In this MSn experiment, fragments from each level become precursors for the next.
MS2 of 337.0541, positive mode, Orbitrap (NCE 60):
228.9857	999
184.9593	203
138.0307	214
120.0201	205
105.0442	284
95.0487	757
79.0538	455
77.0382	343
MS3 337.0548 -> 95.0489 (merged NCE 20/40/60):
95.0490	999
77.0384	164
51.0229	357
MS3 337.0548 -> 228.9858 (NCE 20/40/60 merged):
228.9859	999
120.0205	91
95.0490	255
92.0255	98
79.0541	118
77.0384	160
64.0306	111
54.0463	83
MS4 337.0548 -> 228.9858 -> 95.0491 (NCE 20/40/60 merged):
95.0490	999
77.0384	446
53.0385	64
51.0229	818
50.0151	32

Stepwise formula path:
C15H18BrN2O2+ -(C6H8N2)-> C9H10BrO2+
Question: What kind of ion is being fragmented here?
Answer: [M+H]+
Question: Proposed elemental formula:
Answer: C15H17BrN2O2
Question: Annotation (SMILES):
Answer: COc1cc(CNCc2ccncc2)cc(Br)c1OC
